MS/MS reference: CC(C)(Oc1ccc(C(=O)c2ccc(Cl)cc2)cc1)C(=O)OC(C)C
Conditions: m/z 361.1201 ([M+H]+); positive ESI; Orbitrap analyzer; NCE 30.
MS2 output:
121.0280	25	C7H5O2+
138.9942	64	C7H4ClO+
233.0362	100	C13H10ClO2+
